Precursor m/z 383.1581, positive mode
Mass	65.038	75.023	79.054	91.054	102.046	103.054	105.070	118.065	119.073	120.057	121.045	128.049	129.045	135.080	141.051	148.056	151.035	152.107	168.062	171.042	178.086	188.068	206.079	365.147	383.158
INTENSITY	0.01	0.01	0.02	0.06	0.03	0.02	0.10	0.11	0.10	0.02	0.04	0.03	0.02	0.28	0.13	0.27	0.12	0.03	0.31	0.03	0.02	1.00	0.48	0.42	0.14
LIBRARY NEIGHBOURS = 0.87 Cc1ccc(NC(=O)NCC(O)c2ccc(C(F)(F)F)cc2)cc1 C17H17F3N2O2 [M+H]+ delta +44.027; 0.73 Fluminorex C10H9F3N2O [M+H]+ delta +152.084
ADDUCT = [M+H]+
FORMULA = C19H21F3N2O3
FRAGMENTS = 365.147 C19H20F3N2O2+; 206.079 C9H11F3NO+; 188.068 C9H9F3N+; 168.062 C9H8F2N+; 151.035 C9H5F2+; 141.051 C8H7F2+; 135.080 C9H11O+; 118.065 C8H8N+
NEUTRAL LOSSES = H2O (water) to 365.147
GROUPS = alcohol; methoxy; urea; benzene ring; trifluoromethyl
SMILES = COc1ccc(CCNC(=O)NCC(O)c2ccc(C(F)(F)F)cc2)cc1
INSTRUMENT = Orbitrap ID-X, MSn scans merged into one pseudo-MS2
COLLISION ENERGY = stepped or merged NCE 15/20/40/60
